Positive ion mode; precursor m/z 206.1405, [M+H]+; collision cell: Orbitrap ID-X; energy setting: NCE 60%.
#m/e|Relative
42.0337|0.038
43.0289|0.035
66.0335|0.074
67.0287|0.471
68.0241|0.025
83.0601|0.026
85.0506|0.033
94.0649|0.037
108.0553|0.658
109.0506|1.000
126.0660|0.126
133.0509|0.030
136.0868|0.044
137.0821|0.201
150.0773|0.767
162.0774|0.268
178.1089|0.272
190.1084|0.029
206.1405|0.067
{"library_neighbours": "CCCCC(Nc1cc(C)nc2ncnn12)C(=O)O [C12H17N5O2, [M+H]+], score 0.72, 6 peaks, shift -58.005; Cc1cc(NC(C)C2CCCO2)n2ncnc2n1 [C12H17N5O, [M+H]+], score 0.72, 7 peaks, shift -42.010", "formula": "C10H15N5", "fragments": "178.1089 C8H12N5+, 162.0774 C7H8N5+, 150.0773 C6H8N5+, 133.0509 C6H5N4+, 42.0337 C2H4N+", "class": "Triazolopyrimidines", "smiles": "CCN(CC)c1cc(C)nc2ncnn12", "name": "trapidil"}
